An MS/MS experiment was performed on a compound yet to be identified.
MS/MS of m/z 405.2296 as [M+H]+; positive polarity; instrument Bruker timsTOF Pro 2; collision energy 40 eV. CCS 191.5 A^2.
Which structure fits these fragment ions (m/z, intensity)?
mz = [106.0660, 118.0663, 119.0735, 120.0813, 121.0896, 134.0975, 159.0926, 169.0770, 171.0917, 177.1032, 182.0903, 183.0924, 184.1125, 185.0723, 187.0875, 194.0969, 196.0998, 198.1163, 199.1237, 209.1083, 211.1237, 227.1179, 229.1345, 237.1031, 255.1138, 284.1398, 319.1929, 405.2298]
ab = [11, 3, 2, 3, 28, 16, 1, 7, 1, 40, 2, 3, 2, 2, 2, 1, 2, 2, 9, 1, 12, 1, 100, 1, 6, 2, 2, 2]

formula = C24H28N4O2
groups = amide, benzene ring, pyridine, pyrazole
smiles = N(CC(C)(C)c1ccncc1)C(=O)C1CCOC1c1ccnn1-c1ccccc1C
